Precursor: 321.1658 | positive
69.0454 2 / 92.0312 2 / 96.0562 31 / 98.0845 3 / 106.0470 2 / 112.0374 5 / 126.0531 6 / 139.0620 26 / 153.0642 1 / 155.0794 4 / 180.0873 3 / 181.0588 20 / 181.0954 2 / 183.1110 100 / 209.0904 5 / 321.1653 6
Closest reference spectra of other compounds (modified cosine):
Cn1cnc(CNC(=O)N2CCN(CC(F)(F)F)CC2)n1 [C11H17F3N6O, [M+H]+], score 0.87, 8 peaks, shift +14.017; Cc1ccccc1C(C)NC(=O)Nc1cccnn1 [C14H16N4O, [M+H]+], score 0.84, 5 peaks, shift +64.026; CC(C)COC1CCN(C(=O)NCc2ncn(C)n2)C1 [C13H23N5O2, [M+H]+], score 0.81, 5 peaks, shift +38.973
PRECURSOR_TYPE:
[M+H]+
Formulas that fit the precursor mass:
C11H24ClF3N4O (-1.7 ppm), C12H19F3N6O (+4.0 ppm), C13H24F4O4 (-8.0 ppm); 32 CHNOPSFCl formulas within 10 ppm
Neutral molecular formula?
C12H19F3N6O
Formula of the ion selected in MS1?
C12H20F3N6O+
Assigned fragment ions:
183.1110 C7H14F3N2+, 181.0588 C6H8F3N2O+, 139.0620 C5H7N4O+
Suggested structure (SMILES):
C1CN(CC(F)(F)F)CCN(C(=O)NCc2ncn(C)n2)C1
MS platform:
Bruker timsTOF Pro 2
CE:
20/40/60 eV combined
